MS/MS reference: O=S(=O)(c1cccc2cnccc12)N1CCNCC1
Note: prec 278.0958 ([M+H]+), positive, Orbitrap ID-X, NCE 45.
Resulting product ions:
44.0495 21
56.0494 4
57.0572 12
85.0759 100
86.0837 39
129.0573 3
130.0652 6
146.0602 9
194.0275 2
